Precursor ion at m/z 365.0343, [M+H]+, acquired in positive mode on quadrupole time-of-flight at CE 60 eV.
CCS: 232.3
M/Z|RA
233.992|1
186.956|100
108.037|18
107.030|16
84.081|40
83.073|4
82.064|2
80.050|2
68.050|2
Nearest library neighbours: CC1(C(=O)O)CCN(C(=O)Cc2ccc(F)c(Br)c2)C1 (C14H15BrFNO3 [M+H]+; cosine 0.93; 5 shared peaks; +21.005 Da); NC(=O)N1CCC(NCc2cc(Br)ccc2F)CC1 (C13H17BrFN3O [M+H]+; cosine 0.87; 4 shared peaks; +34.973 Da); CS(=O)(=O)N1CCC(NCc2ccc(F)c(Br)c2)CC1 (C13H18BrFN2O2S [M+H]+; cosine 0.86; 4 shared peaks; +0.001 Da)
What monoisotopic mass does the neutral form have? 364.0256
Formula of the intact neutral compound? C13H18BrFN2O2S
Best-matching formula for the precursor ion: C13H19BrFN2O2S+
Peak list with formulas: 186.956 C7H5BrF+, 108.037 C7H5F+, 107.030 C7H4F+, 84.081 C5H10N+, 83.073 C5H9N+
Assigned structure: CS(=O)(=O)N1CCC(NCc2cc(Br)ccc2F)CC1
